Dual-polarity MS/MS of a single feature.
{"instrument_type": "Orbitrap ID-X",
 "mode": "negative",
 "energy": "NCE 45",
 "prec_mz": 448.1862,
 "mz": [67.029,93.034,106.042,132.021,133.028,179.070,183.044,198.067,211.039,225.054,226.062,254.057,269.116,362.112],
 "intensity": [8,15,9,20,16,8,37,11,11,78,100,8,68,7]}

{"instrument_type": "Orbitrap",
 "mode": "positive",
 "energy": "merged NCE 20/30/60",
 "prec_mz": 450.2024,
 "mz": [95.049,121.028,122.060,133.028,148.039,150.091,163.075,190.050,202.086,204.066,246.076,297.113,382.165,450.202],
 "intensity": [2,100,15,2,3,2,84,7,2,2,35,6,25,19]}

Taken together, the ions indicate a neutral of 449.1935 from 448.1862 as [M-H]-; 449.1951 from 450.2024 as [M+H]+.
FORMULA: C25H27N3O5
FRAGMENTS: from the [M+H]+ precursor, 382.165 C22H24NO5+; 246.076 C13H12NO4+; 163.075 C10H11O2+; 122.060 C7H8NO+; 121.028 C7H5O2+
SMILES: CCCOc1ccc(C(O)=C2C(=O)C(=O)N(CCCn3ccnc3)C2c2ccc(C)o2)cc1
